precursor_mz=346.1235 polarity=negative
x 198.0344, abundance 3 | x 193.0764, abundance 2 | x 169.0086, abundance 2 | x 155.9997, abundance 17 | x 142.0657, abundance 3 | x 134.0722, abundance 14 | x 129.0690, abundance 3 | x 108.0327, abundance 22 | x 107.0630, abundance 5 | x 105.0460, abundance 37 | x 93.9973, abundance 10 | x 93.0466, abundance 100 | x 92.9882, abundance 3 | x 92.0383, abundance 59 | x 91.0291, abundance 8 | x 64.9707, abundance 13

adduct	[M-H]-
neutral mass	347.1304
candidate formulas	C11H20F3N3O6 (+1.0 ppm), C17H21N3O3S (+1.2 ppm), C20H17F4N (+3.1 ppm); 71 CHNOPSFCl formulas within 10 ppm
formula	C17H21N3O3S
precursor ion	C17H20N3O3S-
fragments	105.0460 C6H5N2-; 93.0466 C5H5N2-; 92.0383 C5H4N2-
smiles	CNS(=O)(=O)c1ccc(NCC2(c3ccccc3)CC(O)C2)nc1
instrument	Bruker timsTOF Pro 2
collision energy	60 eV
ccs	187.6
